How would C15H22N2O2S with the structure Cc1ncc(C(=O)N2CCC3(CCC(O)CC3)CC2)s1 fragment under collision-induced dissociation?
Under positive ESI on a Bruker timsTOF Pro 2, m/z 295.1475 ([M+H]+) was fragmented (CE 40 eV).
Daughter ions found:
strong (>30%): 295.1483
medium (5-30%): 79.0542 93.0702 107.0858 108.0446 126.0007 128.0167 150.1282
weak (<5%): 121.1011 168.1389 178.1236
